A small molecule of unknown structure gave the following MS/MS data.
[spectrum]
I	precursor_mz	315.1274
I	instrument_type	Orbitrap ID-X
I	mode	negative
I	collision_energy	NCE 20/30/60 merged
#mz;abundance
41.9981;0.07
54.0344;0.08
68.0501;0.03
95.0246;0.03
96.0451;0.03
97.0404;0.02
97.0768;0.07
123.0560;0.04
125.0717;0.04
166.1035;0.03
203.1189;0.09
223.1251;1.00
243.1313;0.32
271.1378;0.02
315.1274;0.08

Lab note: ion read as [M-H]-, so M = 315.1274 + 1.0073 = 316.1347 Da.
Formula: C13H18F2N4O3, -0.1 ppm, RDBE 6 (one of 22 candidates at 5 ppm).
Explained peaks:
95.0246 C4H3N2O-, loss of C9H14F2N2O2
54.0344 C3H4N-, loss of C10H13F2N3O3
41.9981 CNO-, loss of C12H17F2N3O2; cyanate
The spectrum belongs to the C13H18F2N4O3 compound CC(NC(=O)c1cn(CC(=O)O)nn1)C1CCC(F)(F)CC1.
